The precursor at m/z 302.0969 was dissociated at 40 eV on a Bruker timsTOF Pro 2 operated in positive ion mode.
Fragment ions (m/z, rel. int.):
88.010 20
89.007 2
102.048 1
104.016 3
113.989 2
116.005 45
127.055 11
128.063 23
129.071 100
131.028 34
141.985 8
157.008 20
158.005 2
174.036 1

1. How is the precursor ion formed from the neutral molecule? [M+H]+
2. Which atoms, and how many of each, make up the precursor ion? C15H16N3O2S+
3. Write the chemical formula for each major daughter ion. 131.028 C4H7N2OS+, 129.071 C10H9+, 128.063 C10H8+, 116.005 C3H4N2OS+, 88.010 C2H4N2S+
4. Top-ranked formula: C15H15N3O2S
5. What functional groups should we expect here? methoxy; urea; benzene ring; pyrrolidine; thiazole
6. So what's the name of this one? N-(5-methoxy-1,3-thiazol-2-yl)-11-azatricyclo[6.2.1.0,2,7]undeca-2,4,6-triene-11-carboxamide
7. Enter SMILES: C1CC2c3ccccc3C1N2C(=O)Nc1ncc(OC)s1
